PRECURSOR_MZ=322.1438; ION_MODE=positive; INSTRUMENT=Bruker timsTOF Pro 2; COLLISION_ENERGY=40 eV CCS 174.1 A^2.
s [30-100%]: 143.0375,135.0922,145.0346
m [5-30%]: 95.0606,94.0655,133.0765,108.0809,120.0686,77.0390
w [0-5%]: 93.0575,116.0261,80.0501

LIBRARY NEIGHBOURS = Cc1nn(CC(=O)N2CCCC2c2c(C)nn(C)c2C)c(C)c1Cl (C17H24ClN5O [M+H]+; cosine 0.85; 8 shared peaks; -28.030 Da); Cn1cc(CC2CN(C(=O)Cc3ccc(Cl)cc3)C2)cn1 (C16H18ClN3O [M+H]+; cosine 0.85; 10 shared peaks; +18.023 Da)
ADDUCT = [M+H]+
CANDIDATE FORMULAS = C18H21F2NS (+0.8 ppm), C12H21ClFN5O2 (-0.8 ppm), C15H20ClN5O (+2.8 ppm), C15H28ClNS2 (+4.2 ppm); 40 CHNOPSFCl formulas within 10 ppm
FORMULA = C15H20ClN5O
FRAGMENTS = 143.0375 C6H8ClN2+; 135.0922 C8H11N2+; 95.0606 C5H7N2+
GROUPS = amide; pyrrolidine; pyrazole; aryl chloride
SMILES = Cc1nn(CC(=O)N2CCCC2c2cnn(C)c2)c(C)c1Cl
